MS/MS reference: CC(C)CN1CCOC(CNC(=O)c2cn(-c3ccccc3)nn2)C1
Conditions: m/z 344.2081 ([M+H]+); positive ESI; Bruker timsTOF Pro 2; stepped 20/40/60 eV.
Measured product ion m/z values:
116.050=10 118.066=9 144.045=35 147.093=9 154.124=23 156.139=17 175.088=27 344.209=100
CCS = 193.9
